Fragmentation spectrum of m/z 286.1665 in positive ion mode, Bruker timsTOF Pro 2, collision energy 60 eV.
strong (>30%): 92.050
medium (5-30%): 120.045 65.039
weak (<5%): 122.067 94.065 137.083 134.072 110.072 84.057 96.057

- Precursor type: [M+H]+
- Neutral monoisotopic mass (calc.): 285.1590
- Annotated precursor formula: C15H20N5O+
- Exercise: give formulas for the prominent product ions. 120.045 C7H6NO+, 94.065 C6H8N+, 92.050 C6H6N+, 65.039 C5H5+
- Note: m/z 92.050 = C6H6N+
- Loss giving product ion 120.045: C8H14N4
- Candidate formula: C15H19N5O
- Equivalents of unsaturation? 9
- List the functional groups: amide; pyridine; piperidine
- Canonical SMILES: Cc1ccc(C(=O)N2CCCCC2c2n[nH]c(C)n2)cn1
